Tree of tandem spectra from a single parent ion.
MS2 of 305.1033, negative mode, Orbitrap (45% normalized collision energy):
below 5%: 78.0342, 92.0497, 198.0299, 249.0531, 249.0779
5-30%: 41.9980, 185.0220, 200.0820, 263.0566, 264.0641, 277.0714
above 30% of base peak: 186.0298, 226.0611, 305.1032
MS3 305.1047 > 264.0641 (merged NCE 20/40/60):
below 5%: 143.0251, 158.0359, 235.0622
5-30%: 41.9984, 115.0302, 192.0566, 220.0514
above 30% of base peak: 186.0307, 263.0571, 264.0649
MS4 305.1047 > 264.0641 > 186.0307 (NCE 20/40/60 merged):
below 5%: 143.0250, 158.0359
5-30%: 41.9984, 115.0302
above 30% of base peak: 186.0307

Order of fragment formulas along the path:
C17H13N4O2- -(C3H5)-> C14H8N4O2- -(C5H4N)-> C9H4N3O2-
Adduct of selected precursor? [M-H]-
Suggest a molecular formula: C17H14N4O2
Structure, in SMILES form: O=C(Nc1ccc2ncn(C3CC3)c(=O)c2c1)c1cccnc1
